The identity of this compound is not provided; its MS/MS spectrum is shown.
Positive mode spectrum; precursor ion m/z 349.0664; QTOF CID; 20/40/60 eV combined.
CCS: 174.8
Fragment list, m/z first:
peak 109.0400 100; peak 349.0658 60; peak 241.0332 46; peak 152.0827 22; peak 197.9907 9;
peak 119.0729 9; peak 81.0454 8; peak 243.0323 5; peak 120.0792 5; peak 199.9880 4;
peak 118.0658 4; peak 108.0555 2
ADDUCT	[M+H]+
FORMULA	C15H17BrN4O
SMILES	Cc1nc(C(=O)N2CCN(c3cccc(Br)c3)CC2)c[nH]1
